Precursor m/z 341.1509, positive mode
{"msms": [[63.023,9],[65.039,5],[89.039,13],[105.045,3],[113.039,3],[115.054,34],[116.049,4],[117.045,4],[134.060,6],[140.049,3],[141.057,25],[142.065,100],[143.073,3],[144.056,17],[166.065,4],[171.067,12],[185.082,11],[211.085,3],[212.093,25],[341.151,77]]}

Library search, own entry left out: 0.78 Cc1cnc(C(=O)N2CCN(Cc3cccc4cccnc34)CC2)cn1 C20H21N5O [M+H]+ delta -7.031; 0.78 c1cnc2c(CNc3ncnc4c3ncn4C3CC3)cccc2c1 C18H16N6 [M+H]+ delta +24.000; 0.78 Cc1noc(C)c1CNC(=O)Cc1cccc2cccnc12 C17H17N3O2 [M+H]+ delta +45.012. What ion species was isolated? [M+H]+. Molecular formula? C20H16N6. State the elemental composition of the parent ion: C20H17N6+. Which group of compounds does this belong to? Organoheterocyclic compounds / Quinolines and derivatives. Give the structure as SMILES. Cn1cc(-c2ccc3ncc(Cc4ccc5ncccc5c4)n3n2)cn1. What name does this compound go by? NVP-BVU972. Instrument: Orbitrap ID-X, MSn scans merged into one pseudo-MS2. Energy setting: merged NCE 20/40/60.
